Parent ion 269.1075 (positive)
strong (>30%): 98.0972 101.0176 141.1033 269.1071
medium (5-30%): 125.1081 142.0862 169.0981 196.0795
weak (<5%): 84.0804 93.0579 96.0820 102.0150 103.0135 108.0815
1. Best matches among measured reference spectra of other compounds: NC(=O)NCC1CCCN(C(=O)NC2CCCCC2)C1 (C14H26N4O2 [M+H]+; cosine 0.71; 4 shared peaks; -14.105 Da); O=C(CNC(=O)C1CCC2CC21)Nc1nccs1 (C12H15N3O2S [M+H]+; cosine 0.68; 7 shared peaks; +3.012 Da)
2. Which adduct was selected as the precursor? [M+H]+
3. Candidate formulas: C11H16N4O2S (+3.1 ppm), C8H14F2N4O4 (+7.1 ppm), C14H18FO2P (-9.8 ppm); 23 CHNOPSFCl formulas within 10 ppm
4. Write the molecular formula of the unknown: C11H16N4O2S
5. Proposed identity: 4-methyl-1-(4-methyl-1,2,3-thiadiazole-5-carbonyl)piperidine-2-carboxamide
6. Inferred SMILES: Cc1nnsc1C(=O)N1CCC(C)CC1C(N)=O
7. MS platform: Bruker timsTOF Pro 2
8. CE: 20/40/60 eV combined
9. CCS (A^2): 158.6
